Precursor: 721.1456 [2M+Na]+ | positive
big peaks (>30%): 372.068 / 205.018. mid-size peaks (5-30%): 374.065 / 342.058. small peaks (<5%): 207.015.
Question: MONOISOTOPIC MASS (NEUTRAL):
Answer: 349.0784
Question: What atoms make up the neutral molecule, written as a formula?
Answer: C17H16FNO4S
Question: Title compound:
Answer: 2-[(6-fluoro-2,4-dihydro-1,3-benzodioxin-8-yl)methanesulfinyl]-N-phenylacetamide
Question: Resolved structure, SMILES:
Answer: O=C(CS(=O)Cc1cc(F)cc2c1OCOC2)Nc1ccccc1
Question: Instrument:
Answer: Bruker timsTOF Pro 2
Question: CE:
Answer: 20/40/60 eV combined
Question: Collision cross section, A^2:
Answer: 250.6
